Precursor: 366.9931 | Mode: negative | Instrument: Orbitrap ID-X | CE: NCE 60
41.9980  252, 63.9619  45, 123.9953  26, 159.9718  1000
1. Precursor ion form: [M+HCOO]-
2. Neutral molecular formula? C11H12Cl2N2O3S
3. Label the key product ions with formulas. 63.9619 O2S-; 41.9980 CNO-
4. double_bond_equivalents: 6
5. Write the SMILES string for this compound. N(C(=O)NC1CCS(=O)(=O)C1)c1ccc(Cl)c(Cl)c1
6. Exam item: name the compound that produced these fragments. 1-(3,4-dichlorophenyl)-3-(1,1-dioxidotetrahydrothiophen-3-yl)urea
